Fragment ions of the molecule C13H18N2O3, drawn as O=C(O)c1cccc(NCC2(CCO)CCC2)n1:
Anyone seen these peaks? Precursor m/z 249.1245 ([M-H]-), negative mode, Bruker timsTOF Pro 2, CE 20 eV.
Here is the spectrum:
81.0717[4.5] = C6H9-
159.0926[2.0] = C10H11N2-
175.1242[20.6] = C11H15N2-
187.1243[100.0] = C12H15N2-
203.1191[7.1] = C12H15N2O-
205.1350[51.9] = C12H17N2O-
249.1251[20.7] = C13H17N2O3-
